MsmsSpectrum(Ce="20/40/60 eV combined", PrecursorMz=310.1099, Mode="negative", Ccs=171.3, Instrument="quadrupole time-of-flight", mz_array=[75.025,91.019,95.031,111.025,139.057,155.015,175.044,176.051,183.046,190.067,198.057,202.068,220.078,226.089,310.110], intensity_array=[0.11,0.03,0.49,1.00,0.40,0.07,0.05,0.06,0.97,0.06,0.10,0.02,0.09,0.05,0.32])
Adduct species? [M-H]-
Determine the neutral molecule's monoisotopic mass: 311.1169
What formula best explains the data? C15H18FNO5
What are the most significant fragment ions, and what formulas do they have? 139.057 C8H8FO-; 111.025 C6H4FO-; 95.031 C6H4F-
Sum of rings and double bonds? 7
Suggested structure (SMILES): Fc1cccc(C(=O)N2CCOC(CC(=O)O)C2)c1OCC
